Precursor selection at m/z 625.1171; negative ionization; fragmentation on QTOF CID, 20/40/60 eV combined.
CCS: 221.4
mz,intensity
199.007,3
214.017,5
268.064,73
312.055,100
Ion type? [2M-H]-. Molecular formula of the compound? C13H15NO6S. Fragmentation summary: 312.055 C13H14NO6S-, 268.064 C12H14NO4S-, 214.017 C8H8NO4S-. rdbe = 7. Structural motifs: carboxylic acid, sulfonamide, benzene ring, pyrrolidine. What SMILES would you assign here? O=C(O)C1CCN(S(=O)(=O)c2ccc3c(c2)OCCO3)C1.
